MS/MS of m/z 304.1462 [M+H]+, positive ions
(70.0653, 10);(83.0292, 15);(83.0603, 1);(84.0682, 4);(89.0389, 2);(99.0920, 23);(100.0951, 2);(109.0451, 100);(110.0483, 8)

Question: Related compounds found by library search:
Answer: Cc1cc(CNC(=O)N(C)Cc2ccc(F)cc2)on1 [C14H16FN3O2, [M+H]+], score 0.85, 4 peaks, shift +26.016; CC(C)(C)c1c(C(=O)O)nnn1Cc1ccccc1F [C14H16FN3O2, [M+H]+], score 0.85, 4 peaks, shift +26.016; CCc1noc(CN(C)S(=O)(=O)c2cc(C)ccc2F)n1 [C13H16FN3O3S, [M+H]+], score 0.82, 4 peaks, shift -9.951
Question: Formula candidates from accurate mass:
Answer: C10H24Cl2FN5 (-1.2 ppm), C16H18FN3O2 (+2.0 ppm), C16H21N3OS (-5.3 ppm); 28 CHNOPSFCl formulas within 10 ppm
Question: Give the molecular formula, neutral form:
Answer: C16H18FN3O2
Question: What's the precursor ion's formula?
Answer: C16H19FN3O2+
Question: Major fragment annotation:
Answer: 109.0451 C7H6F+, 99.0920 C5H11N2+, 84.0682 C4H8N2+, 70.0653 C4H8N+
Question: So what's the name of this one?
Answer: 2-(2-fluorophenyl)-1-{4-[(1,2-oxazol-3-yl)methyl]piperazin-1-yl}ethan-1-one
Question: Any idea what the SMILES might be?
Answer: C1CN(C(=O)Cc2ccccc2F)CCN1Cc1ccon1
Question: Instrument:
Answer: Bruker timsTOF Pro 2
Question: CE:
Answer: 60 eV
Question: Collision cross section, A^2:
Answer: 169.6
